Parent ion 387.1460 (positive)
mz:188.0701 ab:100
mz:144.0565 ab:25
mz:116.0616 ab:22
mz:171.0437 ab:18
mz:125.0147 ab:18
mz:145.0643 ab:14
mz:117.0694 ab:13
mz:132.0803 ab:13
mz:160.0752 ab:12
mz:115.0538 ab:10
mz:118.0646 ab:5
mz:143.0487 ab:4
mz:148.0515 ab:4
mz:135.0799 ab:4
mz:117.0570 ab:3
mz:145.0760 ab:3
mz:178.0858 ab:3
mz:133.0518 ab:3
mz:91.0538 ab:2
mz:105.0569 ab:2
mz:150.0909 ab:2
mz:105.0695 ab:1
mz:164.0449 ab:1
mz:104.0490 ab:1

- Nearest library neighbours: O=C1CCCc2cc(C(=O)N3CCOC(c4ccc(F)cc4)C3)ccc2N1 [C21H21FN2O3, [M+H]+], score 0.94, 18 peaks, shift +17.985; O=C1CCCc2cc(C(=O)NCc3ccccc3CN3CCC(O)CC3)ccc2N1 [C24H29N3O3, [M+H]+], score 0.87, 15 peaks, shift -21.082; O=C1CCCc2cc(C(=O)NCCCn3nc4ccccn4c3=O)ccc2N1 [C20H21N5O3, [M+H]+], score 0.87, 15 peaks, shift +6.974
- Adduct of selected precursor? [M+H]+
- Formula: C21H23ClN2O3
- Assign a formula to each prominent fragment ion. 188.0701 C11H10NO2+, 171.0437 C11H7O2+, 116.0616 C9H8+
- Which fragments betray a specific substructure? 125.0147 = chlorobenzyl
- Molecular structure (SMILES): O=C1CCCc2cc(C(=O)N(CCCO)Cc3cccc(Cl)c3)ccc2N1
- Instrument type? Orbitrap ID-X
- CE: NCE 60%
